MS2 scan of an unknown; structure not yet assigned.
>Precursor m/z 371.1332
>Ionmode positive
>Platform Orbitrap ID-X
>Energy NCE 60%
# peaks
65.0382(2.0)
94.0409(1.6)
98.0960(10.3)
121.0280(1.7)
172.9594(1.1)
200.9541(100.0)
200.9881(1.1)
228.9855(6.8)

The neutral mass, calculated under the [M+H]+ assumption, is 371.1332 - 1.0073 = 370.1259 Da.
Elemental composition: C17H27BrN2O2, +0.9 ppm, RDBE 5.
MS2 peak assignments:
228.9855 C9H10BrO2+, loss of C8H18N2
98.0960 C6H12N+, loss of C11H16BrNO2
Fragment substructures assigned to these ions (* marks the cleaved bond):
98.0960 *CC1CCNCC1
With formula C17H27BrN2O2, the structure that explains the spectrum is CCOc1cc(CNCC2CCNCC2)cc(Br)c1OCC.
